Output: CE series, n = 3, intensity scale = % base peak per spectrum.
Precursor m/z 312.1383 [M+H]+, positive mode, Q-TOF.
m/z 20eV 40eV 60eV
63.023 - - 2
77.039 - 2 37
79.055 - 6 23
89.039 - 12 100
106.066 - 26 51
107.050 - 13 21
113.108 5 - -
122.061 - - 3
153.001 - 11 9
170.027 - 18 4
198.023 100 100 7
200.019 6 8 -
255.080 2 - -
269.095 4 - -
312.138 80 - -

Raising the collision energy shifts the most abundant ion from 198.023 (C8H8NO3S+) to 89.039 (C7H5+).
Q: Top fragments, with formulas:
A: 198.023 C8H8NO3S+; 170.027 C7H8NO2S+; 153.001 C7H5O2S+; 106.066 C7H8N+; 89.039 C7H5+; 79.055 C6H7+; 77.039 C6H5+
Q: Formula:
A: C14H21N3O3S
Q: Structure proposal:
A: Cc1ccc(S(N)(=O)=O)cc1C(=O)N1CCN(C)CC1C
